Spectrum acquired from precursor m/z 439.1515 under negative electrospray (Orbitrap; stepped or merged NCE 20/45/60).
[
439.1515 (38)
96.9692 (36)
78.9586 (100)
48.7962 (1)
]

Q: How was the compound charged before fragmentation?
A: [M-H]-
Q: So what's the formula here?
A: C21H29O8P
Q: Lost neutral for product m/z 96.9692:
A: C21H26O4
Q: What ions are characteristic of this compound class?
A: 96.9692 = dihydrogen phosphate; 78.9586 = metaphosphate
Q: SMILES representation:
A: CC12C=CC(=O)C=C1CCC1C2C(O)CC2(C)C1CCC2(O)C(=O)COP(=O)(O)O
Q: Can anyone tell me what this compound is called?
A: Prednisolone phosphate
